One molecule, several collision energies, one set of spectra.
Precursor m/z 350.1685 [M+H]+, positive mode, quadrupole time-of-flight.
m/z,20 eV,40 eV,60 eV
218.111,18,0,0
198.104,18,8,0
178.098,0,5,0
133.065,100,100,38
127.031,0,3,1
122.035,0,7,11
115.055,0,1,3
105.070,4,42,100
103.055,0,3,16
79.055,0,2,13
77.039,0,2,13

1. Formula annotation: C18H21F2N3O2
2. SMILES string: CC(C)Cn1ncc(C(=O)NC2CCOc3ccccc32)c1C(F)F
